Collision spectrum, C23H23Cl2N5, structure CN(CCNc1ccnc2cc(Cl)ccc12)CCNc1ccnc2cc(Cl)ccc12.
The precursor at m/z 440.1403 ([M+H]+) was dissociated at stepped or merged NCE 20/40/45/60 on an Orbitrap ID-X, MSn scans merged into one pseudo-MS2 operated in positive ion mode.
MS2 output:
# mz	Rel. Int. %	Annotation
58.065	5	C3H8N+
115.054	4
128.049	4	C9H6N+
142.065	5	C10H8N+
143.073	8
163.018	10	C9H6ClN+
164.026	3	C9H7ClN+
169.076	11	C11H9N2+
170.084	5	C11H10N2+
177.034	23
178.042	12
203.037	2	C11H8ClN2+
205.053	100	C11H10ClN2+
262.111	23	C14H17ClN3+
440.142	5	C23H24Cl2N5+
